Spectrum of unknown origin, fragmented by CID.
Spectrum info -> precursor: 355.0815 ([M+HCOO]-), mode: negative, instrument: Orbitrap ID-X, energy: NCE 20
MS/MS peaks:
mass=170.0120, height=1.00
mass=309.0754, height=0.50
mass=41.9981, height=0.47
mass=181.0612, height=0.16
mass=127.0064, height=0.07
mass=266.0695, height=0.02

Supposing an [M+HCOO]- ion, M works out to 355.0815 - 44.9982 = 310.0833 Da.
Filtering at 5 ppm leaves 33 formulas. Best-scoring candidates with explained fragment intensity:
C13H15ClN4O3 +0.1 ppm, 100%
C12H15N4O4P +0.7 ppm, 100%
C8H12F2N6O5 -1.4 ppm, 100%
C12H7FN10 -2.0 ppm, 100%
Tie-break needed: C13H15ClN4O3 = C12H7FN10 on fragment coverage. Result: C13H15ClN4O3 (+0.1 ppm, RDBE 8).
The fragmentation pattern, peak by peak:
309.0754 C13H14ClN4O3-, loss of formic acid from the adduct (CH2O2)
181.0612 C8H9N2O3-, loss of C6H7ClN2O2
170.0120 C6H5ClN3O-, loss of C8H11NO4
127.0064 C5H4ClN2-, loss of C9H12N2O5
41.9981 CNO-, loss of C13H16ClN3O4; cyanate
Interpreted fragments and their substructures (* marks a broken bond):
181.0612 *C(=O)NC1CC(=O)N(C(C)C)C1=O
170.0120 *NC(=O)Nc1cncc(Cl)c1
127.0064 *Nc1cncc(Cl)c1
Record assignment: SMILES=CC(C)N1C(=O)CC(NC(=O)Nc2cncc(Cl)c2)C1=O; formula=C13H15ClN4O3
